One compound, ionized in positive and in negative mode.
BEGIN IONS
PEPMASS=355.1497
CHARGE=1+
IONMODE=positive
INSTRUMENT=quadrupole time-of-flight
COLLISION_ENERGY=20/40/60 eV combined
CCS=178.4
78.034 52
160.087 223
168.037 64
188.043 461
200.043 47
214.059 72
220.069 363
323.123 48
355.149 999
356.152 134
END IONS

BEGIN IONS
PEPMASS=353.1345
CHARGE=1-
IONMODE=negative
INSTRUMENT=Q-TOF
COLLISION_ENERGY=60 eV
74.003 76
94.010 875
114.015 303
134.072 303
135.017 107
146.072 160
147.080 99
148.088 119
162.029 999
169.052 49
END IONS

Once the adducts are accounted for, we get 354.1424 from 355.1497 as [M+H]+; 354.1418 from 353.1345 as [M-H]-.
Proposed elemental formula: C15H17F3N6O
Can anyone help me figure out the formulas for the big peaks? from the [M+H]+ precursor, 220.069 C8H9F3N3O+; 214.059 C9H7F3N3+; 188.043 C7H5F3N3+; 168.037 C7H4F2N3+; 160.087 C9H10N3+
What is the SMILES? COC1CC(c2nc(C3CC3)n[nH]2)N(c2ccc(C(F)(F)F)nn2)C1
